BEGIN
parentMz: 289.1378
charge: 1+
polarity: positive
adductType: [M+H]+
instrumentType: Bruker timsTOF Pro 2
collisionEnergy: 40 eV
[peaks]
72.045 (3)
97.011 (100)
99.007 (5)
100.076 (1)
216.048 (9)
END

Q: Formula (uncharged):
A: C16H20N2OS
Q: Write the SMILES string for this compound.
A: c1cc(C(=O)N(CC)CC)ccc1NCc1cccs1
